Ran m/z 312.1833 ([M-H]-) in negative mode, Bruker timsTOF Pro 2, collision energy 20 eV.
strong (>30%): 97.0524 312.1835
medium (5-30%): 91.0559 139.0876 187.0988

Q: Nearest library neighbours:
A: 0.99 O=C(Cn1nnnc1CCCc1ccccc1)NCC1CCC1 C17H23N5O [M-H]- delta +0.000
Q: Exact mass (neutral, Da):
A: 313.1903
Q: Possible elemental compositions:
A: C17H23N5O (+1.0 ppm), C17H31NS2 (+2.5 ppm), C15H28N3O2P (-4.3 ppm), C14H29F2NO2S (+6.0 ppm); 18 CHNOPSFCl formulas within 10 ppm
Q: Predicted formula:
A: C17H23N5O
Q: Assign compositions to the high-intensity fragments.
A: 187.0988 C10H11N4-; 97.0524 C3H5N4-; 91.0559 C7H7-
Q: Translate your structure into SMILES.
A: CC(NC(=O)Cn1nnnc1CCCc1ccccc1)C1CC1
